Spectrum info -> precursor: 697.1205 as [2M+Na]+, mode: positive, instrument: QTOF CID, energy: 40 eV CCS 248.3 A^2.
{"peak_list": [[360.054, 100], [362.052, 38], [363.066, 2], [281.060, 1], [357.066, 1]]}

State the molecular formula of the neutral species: C15H16ClN3O2S.
